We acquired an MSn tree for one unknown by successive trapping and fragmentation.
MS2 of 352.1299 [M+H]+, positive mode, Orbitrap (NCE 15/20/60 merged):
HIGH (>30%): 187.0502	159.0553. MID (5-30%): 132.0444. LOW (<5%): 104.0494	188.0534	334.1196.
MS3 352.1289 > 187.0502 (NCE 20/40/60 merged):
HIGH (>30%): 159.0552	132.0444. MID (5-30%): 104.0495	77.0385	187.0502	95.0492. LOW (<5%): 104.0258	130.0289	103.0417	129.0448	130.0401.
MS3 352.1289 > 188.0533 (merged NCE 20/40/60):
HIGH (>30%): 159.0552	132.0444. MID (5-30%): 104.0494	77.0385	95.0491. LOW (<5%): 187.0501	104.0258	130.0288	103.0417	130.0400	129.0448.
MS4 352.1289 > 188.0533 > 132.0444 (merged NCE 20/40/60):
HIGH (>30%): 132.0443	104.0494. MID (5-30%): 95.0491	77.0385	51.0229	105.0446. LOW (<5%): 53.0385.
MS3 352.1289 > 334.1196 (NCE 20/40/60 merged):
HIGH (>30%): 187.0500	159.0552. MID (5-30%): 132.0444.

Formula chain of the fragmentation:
C19H18N3O4+ -(C9H11NO2)-> C10H7N2O2+
C19H18N3O4+ -(H2O)-> C19H16N3O3+
FORMULA	C19H17N3O4
SMILES	O=C(Cn1ncc2ccccc2c1=O)NC(Cc1ccccc1)C(=O)O
